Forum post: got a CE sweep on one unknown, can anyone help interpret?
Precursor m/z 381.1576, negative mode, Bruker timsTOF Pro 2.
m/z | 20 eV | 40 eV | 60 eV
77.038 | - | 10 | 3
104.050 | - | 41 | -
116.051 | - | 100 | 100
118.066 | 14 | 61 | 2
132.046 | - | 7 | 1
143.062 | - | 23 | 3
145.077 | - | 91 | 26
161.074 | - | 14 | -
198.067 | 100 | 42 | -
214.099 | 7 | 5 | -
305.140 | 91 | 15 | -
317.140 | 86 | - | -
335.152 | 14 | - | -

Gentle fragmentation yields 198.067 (C11H8N3O-) as the main ion, while stronger fragmentation makes 116.051 (C8H6N-) the main ion.
Selected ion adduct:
[M+HCOO]-
What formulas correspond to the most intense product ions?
335.152 C19H19N4O2-; 317.140 C19H17N4O-; 305.140 C18H17N4O-; 198.067 C11H8N3O-; 161.074 C9H9N2O-; 145.077 C9H9N2-; 143.062 C9H7N2-; 118.066 C8H8N-
What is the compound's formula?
C19H20N4O2
Can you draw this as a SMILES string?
O=C(NCc1ccccc1-n1cccn1)NC(CO)c1ccccc1
